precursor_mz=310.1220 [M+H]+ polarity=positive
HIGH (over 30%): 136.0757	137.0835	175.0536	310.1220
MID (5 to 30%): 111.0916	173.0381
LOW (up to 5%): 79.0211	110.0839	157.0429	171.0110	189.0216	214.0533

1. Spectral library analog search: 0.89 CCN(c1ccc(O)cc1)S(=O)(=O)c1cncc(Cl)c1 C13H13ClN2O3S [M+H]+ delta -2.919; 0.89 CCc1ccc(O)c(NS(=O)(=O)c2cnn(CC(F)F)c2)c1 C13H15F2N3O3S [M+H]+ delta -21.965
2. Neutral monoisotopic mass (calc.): 309.1147
3. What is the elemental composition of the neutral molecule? C14H19N3O3S
4. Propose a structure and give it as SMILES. CCc1ccc(O)c(NS(=O)(=O)c2c(C)nn(C)c2C)c1
5. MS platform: Orbitrap ID-X
6. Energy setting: NCE 20
